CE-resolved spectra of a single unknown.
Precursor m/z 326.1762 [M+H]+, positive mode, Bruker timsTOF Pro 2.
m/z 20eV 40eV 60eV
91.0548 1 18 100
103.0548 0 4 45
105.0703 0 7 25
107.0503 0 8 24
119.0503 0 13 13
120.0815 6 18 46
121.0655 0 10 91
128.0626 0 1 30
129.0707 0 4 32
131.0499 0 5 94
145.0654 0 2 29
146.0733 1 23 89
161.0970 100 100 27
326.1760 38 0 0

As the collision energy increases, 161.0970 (C11H13O+) gives way to 91.0548 (C7H7+) as the dominant ion.
Determine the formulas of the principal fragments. 161.0970 C11H13O+; 146.0733 C10H10O+; 145.0654 C10H9O+; 131.0499 C9H7O+; 129.0707 C10H9+; 128.0626 C10H8+; 121.0655 C8H9O+; 120.0815 C8H10N+
What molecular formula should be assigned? C20H23NO3
Compound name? (2R)-2-[(5-methoxy-1,2,3,4-tetrahydronaphthalen-2-yl)amino]-3-phenylpropanoic acid
Identify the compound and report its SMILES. COc1cccc2c1CCC(NC(Cc1ccccc1)C(=O)O)C2
